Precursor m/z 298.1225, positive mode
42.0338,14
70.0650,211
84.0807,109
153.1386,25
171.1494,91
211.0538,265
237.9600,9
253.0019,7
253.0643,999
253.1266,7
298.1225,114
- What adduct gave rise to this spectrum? [M+H]+
- Formula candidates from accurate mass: C13H19N3O3S (+1.7 ppm), C11H21F2N3S2 (+2.4 ppm), C8H14F3N7O2 (-3.0 ppm), C8H20ClN7OS (+4.6 ppm); 18 CHNOPSFCl formulas within 5 ppm
- Molecular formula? C13H19N3O3S
- Which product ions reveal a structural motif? 84.0807 = tetrahydropyridinium (piperidine type)
- Inferred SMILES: CCNC(=O)CC1CCCCN1C(=O)c1csc(=O)[nH]1
- Instrument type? Orbitrap ID-X
- CE: NCE 15%
